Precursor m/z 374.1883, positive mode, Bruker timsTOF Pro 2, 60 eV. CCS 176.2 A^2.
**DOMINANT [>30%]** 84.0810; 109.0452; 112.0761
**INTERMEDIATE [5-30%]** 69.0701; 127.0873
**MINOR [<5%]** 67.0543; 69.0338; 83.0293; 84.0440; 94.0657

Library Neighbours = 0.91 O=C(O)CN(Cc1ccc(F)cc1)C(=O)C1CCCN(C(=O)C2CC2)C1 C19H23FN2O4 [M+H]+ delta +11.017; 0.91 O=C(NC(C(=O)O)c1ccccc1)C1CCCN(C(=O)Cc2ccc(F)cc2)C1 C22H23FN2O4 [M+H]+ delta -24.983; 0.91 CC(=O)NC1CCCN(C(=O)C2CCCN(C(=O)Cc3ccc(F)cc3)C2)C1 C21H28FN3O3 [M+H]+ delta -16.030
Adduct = [M+H]+
Candidate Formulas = C11H26F2N7O3P (+2.0 ppm), C14H32ClN3O4S (+2.2 ppm), C20H24FN3O3 (+2.3 ppm); 68 CHNOPSFCl formulas within 10 ppm
Formula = C20H24FN3O3
Diagnostic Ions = 109.0452 = fluorobenzyl, 84.0810 = tetrahydropyridinium (piperidine type)
Smiles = Cc1cc(CN(C)C(=O)C2CCCN(C(=O)Cc3ccc(F)cc3)C2)no1
